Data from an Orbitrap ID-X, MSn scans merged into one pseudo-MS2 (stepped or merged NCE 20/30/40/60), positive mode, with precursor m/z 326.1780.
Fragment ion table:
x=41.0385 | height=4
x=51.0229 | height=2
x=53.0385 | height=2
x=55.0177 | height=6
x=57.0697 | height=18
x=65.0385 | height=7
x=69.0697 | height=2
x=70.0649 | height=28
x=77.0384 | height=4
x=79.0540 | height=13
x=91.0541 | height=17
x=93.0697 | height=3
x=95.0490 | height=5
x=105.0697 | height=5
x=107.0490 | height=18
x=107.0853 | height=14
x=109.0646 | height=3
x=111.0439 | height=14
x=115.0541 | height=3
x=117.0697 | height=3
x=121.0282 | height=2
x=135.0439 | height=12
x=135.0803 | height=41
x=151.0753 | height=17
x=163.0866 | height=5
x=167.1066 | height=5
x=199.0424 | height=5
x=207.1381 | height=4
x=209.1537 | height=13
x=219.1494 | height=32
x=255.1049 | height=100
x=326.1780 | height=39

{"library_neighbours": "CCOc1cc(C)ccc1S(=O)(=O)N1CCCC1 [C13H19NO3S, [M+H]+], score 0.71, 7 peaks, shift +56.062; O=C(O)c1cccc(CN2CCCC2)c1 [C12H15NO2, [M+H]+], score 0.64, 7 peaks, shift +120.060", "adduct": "[M+H]+", "formula": "C17H27NO3S", "fragments": "255.1049 C13H19O3S+; 135.0803 C9H11O+; 70.0649 C4H8N+", "rdbe": "5", "groups": "sulfonamide; benzene ring; pyrrolidine", "smiles": "CCCCOc1ccc(S(=O)(=O)N2CCCC2)cc1C(C)C"}
